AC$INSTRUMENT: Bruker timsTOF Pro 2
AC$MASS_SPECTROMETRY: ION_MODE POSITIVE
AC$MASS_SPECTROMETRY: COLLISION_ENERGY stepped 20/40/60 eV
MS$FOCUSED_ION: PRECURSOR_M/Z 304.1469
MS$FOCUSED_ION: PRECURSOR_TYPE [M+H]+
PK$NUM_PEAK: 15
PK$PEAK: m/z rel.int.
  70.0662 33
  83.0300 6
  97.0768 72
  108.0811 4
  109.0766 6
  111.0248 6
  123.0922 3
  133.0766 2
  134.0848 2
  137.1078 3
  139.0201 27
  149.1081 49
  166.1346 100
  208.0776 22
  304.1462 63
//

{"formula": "C16H18FN3O2", "smiles": "Cc1c(C2CCCN2C(=O)c2cc(F)ccc2O)cnn1C"}
